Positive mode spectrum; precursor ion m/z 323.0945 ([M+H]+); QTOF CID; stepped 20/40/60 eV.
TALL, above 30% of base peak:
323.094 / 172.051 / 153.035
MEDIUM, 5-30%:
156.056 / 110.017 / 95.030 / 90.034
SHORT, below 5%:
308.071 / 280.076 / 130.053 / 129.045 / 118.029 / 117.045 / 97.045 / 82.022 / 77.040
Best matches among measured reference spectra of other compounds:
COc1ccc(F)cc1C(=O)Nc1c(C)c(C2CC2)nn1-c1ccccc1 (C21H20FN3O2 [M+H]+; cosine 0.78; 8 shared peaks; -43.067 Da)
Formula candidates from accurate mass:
C17H11FN4O2 (+1.9 ppm), C9H12F6N4O2 (+2.4 ppm), C12H14N6O3S (+7.5 ppm), C15H10F4N4 (+9.5 ppm); 73 CHNOPSFCl formulas within 10 ppm
Predicted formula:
C17H11FN4O2
Give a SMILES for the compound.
COc1ccc(-c2nc(-c3ccc4nccnc4c3)no2)c(F)c1
What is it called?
6-[5-(2-fluoro-4-methoxyphenyl)-1,2,4-oxadiazol-3-yl]quinoxaline
